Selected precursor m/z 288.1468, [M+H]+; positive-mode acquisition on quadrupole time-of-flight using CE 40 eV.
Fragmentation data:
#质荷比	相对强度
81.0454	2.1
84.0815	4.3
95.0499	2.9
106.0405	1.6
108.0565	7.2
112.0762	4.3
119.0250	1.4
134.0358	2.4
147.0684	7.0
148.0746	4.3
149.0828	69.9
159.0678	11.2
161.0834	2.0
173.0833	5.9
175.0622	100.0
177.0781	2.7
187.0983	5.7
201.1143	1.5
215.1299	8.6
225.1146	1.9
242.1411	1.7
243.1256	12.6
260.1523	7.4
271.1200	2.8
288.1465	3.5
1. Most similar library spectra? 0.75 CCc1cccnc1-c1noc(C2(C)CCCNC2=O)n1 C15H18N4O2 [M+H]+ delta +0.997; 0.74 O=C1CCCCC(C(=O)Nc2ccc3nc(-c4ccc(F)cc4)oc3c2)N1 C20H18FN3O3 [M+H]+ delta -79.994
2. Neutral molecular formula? C14H17N5O2
3. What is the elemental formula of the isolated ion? C14H18N5O2+
4. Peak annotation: 243.1256 C13H15N4O+; 175.0622 C8H7N4O+; 149.0828 C7H9N4+
5. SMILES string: Cc1nc2ccc(NC(=O)C3CCCCC(=O)N3)cn2n1
6. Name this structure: N-{2-methyl-[1,2,4]triazolo[1,5-a]pyridin-6-yl}-7-oxoazepane-2-carboxamide
